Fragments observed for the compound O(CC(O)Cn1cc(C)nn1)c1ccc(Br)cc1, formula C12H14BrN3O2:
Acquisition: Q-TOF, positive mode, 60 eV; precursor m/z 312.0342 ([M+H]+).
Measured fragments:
{76.031 = 13 = C6H4+ / 77.039 = 11 = C6H5+ / 78.047 = 23 = C6H6+ / 84.056 = 90 = C3H6N3+ / 91.054 = 8 = C7H7+ / 94.042 = 19 = C4H4N3+ / 97.064 = 18 / 131.050 = 41 = C9H7O+ / 142.949 = 22 = C5H4Br+ / 154.949 = 100 = C6H4Br+ / 171.952 = 21 / 182.956 = 11}
